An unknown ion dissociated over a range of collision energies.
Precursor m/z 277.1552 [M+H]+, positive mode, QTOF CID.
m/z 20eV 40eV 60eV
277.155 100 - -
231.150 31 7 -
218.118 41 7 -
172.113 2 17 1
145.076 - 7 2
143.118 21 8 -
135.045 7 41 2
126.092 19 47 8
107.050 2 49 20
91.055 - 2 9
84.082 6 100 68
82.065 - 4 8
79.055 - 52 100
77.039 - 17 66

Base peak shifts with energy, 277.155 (C15H21N2O3+) first, then 79.055 (C6H7+) at the top of the ramp.
Identify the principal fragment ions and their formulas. 231.150 C14H19N2O+; 218.118 C13H16NO2+; 172.113 C12H14N+; 143.118 C7H15N2O+; 135.045 C8H7O2+; 126.092 C7H12NO+; 107.050 C7H7O+; 84.082 C5H10N+
Which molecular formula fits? C15H20N2O3
Putative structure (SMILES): CC(=O)NC1CCCN(C(C(=O)O)c2ccccc2)C1
